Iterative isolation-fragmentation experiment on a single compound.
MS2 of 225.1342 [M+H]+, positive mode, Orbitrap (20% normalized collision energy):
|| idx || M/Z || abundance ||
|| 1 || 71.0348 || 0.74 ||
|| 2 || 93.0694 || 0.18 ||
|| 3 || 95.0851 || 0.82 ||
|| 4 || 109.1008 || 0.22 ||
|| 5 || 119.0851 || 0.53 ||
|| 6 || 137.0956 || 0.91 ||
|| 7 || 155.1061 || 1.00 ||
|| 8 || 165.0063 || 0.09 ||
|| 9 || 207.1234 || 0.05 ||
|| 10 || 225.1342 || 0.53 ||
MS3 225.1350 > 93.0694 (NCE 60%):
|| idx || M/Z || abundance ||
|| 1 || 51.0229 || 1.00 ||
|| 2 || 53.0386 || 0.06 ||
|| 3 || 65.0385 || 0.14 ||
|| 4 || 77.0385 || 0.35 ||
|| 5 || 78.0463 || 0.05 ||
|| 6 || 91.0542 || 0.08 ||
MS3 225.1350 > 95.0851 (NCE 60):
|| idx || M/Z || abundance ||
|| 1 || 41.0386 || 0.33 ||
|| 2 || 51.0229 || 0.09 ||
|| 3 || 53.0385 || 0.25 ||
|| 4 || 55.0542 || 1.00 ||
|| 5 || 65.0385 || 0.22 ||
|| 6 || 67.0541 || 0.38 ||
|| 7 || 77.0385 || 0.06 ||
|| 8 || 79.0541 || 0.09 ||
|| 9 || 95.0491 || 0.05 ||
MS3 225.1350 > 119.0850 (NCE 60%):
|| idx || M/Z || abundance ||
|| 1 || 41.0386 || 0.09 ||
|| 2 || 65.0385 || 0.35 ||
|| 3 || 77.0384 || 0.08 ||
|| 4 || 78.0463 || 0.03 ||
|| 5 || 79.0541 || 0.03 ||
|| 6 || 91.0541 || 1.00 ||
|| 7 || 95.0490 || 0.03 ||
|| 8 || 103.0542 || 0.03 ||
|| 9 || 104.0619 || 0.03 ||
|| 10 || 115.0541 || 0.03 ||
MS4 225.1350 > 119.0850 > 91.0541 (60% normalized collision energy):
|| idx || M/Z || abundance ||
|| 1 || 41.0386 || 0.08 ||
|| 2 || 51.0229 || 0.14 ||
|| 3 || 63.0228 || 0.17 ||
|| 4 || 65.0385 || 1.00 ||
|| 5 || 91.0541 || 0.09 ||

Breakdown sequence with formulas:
C10H17N4O2+ -(C3H8N4O2)-> C7H9+
C10H17N4O2+ -(C3H6N4O2)-> C7H11+
C10H17N4O2+ -(CH6N4O2)-> C9H11+ -(C2H4)-> C7H7+
Which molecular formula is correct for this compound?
C10H16N4O2
SMILES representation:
n1ncn(CC2(CC(=O)O)CCCCC2)n1
